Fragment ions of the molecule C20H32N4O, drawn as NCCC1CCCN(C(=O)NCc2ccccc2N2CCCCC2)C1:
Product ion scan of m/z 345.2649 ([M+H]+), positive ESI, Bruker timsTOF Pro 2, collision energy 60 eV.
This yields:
STRONG (over 30%): 174.128 [C12H16N+], 146.097 [C10H12N+], 118.066 [C8H8N+]
MEDIUM (5 to 30%): 172.113 [C12H14N+], 131.074 [C9H9N+], 130.066 [C9H8N+], 117.058 [C8H7N+], 91.055 [C7H7+]
CCS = 184.1
